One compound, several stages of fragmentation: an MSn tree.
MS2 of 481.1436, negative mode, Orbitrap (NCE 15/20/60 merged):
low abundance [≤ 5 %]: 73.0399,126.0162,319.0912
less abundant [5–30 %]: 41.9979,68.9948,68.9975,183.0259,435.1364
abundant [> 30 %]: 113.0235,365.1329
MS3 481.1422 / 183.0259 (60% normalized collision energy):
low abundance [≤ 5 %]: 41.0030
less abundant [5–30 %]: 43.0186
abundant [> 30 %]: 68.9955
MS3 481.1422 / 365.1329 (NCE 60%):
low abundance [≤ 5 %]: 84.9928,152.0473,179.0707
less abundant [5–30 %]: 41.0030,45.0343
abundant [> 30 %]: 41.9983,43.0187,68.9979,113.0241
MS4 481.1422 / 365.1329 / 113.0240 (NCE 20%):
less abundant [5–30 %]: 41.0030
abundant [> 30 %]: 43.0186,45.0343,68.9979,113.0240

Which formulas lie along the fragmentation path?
C19H24F3N2O9-, minus C4H4O4 gives C15H20F3N2O5-, minus C10H15F3N2O2 gives C5H5O3-
Question: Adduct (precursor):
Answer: [M+HCOO]-
Question: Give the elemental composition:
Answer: C18H23F3N2O7
Question: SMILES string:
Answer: CCOC(=O)C1C(c2cc(OC)c(OC)c(OC)c2)NC(=O)N(C)C1(O)C(F)(F)F
